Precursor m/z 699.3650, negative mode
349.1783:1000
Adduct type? [2M-H]-
Based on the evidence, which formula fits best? C19H22N6O
Formula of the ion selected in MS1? C38H43N12O2-
What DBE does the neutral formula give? 12
Instrument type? Bruker timsTOF Pro 2
Collision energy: 20 eV
CCS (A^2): 256.2
